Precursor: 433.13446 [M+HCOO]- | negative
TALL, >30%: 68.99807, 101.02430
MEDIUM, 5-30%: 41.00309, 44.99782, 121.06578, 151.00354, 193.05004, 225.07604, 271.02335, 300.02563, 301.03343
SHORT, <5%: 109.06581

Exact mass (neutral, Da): 388.1369. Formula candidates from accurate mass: C16H25ClF4N2S (-0.1 ppm), C16H19F3N4O4 (+1.1 ppm), C17H24O10 (-1.8 ppm), C21H22ClFN2O2 (+2.2 ppm), C21H25ClN2OS (-3.5 ppm); 65 CHNOPSFCl formulas within 5 ppm. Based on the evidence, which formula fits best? C17H24O10. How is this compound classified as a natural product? Terpenoids; Monoterpenoids; Iridoids monoterpenoids. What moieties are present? ester; ketone; alcohol; methoxy; glycoside. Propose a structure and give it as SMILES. COC(=O)C1=COC(OC2OC(CO)C(O)C(O)C2O)C2C(C)CC(=O)C12. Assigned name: Verbenalin. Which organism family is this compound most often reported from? Verbenaceae. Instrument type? Orbitrap ID-X, MSn scans merged into one pseudo-MS2. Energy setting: merged NCE 15/20/30/40/60.
